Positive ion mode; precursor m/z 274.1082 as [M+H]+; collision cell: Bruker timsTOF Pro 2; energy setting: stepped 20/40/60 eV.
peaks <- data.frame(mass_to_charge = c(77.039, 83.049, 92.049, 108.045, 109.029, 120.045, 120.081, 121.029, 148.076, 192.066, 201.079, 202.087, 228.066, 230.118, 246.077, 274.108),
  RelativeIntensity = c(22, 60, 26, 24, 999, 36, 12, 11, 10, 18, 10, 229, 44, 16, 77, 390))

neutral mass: 273.1001
precursor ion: C15H16NO4+
fragments: 246.077 C13H12NO4+, 202.087 C12H12NO2+, 109.029 C6H5O2+
neutral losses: C2H4 (ethylene) to 246.077
diagnostic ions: 77.039 = phenyl
formula: C15H15NO4
rdbe: 9
groups: ester; amide; benzene ring; furan
smiles: O=C(OCC)c1ccc(NC(=O)c2ccc(C)o2)cc1
